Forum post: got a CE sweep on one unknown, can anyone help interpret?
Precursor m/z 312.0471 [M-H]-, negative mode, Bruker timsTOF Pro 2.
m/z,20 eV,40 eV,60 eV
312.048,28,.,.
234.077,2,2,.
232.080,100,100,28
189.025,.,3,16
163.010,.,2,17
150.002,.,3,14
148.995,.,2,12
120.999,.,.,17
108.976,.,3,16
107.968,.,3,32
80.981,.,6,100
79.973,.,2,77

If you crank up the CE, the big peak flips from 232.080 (C13H14NOS-) to 80.981 (C4HS-).
{"fragments": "232.080 C13H14NOS-, 189.025 C10H7NOS-, 163.010 C8H5NOS-, 150.002 C7H4NOS-, 148.995 C7H3NOS-, 108.976 C5HOS-, 80.981 C4HS-, 79.973 C4S-", "formula": "C14H16ClNO3S", "smiles": "O=C(O)C1CC2CCCCC2N1C(=O)c1ccc(Cl)s1", "name": "1-(5-chlorothiophene-2-carbonyl)-octahydro-1H-indole-2-carboxylic acid"}
